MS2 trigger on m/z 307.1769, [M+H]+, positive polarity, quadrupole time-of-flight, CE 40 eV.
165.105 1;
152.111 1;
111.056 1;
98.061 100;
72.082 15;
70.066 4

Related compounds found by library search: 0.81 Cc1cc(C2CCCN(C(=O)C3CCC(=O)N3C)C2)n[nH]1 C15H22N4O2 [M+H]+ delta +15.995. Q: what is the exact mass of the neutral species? 306.1692. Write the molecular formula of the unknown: C15H22N4O3. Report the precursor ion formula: C15H23N4O3+. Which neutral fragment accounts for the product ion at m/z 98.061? C10H15N3O2. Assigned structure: CC(C)C(NC(=O)C1CCCC(=O)N1)c1nc(C2CC2)no1.
